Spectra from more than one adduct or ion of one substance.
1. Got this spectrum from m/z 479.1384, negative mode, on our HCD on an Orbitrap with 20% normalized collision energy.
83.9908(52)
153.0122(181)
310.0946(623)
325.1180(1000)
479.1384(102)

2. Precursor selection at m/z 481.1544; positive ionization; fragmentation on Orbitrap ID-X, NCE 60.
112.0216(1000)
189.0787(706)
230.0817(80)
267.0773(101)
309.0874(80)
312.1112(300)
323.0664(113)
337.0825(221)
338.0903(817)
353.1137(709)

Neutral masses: 480.1457 from 479.1384 as [M-H]-, 480.1471 from 481.1544 as [M+H]+.
FORMULA: C24H24N4O5S
FRAGMENTS: from the [M-H]- precursor, 325.1180 C18H17N2O4-, 310.0946 C17H14N2O4-, 153.0122 C6H5N2OS-, 83.9908 C3H2NS-
SMILES: c1(OC)cc2c(Oc3ccc(NC(=O)NC(C)c4nccs4)c(OC)c3)ccnc2cc1OC
